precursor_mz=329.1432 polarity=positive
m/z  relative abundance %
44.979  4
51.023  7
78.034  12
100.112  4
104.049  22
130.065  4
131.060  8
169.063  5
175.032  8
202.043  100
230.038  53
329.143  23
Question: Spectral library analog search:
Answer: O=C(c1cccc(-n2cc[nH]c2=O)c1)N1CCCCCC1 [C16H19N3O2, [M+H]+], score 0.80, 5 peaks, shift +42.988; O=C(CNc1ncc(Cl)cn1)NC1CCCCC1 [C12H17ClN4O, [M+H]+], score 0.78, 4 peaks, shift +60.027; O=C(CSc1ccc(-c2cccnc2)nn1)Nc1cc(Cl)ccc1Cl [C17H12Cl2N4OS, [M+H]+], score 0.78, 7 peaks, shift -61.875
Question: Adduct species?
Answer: [M+H]+
Question: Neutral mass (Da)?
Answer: 328.1358
Question: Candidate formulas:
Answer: C11H19F3N4O4 (+0.3 ppm), C17H20N4OS (+0.4 ppm), C18H26Cl2O (-0.4 ppm), C13H23ClF2N2O3 (-1.8 ppm), C12H20F4N4S (+4.4 ppm); 22 CHNOPSFCl formulas within 5 ppm
Question: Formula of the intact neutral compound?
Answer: C17H20N4OS
Question: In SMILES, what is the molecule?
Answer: CC1CCN(C(=O)CSc2ccc(-c3cccnc3)nn2)CC1
Question: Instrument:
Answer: Orbitrap ID-X, MSn scans merged into one pseudo-MS2
Question: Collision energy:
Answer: stepped or merged NCE 20/40/45/60
